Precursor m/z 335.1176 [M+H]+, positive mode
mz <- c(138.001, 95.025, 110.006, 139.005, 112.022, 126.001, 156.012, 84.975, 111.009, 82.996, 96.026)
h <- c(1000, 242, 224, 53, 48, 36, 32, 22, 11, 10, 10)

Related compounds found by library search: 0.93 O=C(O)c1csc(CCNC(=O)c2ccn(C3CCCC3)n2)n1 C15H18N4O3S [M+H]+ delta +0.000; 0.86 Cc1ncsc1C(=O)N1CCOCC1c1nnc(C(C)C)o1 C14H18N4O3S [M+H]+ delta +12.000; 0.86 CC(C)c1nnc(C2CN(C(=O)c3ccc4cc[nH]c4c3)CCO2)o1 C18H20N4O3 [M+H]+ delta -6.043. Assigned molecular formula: C15H18N4O3S. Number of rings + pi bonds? 9. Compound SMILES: O=C(O)c1csc(CCNC(=O)c2ccnn2C2CCCC2)n1. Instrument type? Bruker timsTOF Pro 2. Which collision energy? 60 eV. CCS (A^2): 178.3.
